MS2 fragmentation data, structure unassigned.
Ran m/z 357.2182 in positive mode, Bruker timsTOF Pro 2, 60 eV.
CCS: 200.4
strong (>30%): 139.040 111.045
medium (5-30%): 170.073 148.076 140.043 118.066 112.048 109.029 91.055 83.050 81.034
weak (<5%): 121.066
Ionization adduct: [M+H]+. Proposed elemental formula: C21H28N2O3. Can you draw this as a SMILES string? c1cc(CNC(=O)c2ccc(COC)o2)ccc1CN1CCCCC1C.
